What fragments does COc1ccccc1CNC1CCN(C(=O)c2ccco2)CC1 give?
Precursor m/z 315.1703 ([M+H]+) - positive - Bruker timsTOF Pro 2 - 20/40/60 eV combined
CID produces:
91.0547 77 C7H7+
93.0702 7 C7H9+
121.0653 100 C8H9O+
315.1710 11 C18H23N2O3+
